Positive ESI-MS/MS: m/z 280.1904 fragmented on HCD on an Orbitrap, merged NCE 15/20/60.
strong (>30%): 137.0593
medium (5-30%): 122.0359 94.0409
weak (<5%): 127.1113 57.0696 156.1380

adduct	[M+H]+
formula	C16H25NO3
name	N-vanillyloctanamide
smiles	CCCCCCCC(=O)NCc1ccc(O)c(OC)c1
